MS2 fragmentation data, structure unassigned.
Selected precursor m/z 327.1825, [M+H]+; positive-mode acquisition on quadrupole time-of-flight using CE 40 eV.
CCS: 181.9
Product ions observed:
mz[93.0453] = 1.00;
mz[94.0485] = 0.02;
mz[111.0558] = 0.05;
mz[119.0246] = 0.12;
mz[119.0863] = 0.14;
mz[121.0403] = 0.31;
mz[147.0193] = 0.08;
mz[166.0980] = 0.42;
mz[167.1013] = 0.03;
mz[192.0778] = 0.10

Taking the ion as [M+H]+, the neutral mass is 327.1825 - 1.0073 = 326.1752 Da.
Candidates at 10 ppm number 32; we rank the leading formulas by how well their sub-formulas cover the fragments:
C18H22N4O2 +2.9 ppm, 98%
C15H23FN4O3 -0.6 ppm, 94%
C15H26N4O2S -7.4 ppm, 94%
C11H19FN10O +7.6 ppm, 90%
C16H27N2O3P -2.2 ppm, 72%
Fragment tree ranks C18H22N4O2 first (+2.9 ppm, RDBE 10).
With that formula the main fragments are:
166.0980 C8H12N3O+, loss of C10H11NO
121.0403 C6H5N2O+, loss of C12H18N2O
119.0863 C9H11+, loss of C9H12N4O2
119.0246 C6H3N2O+, loss of C12H20N2O
93.0453 C5H5N2+, loss of C13H18N2O2
Structure: C(=O)(c1cc(NC(=O)NC(C)c2ccc(C)cc2)ccn1)N(C)C (C18H22N4O2).
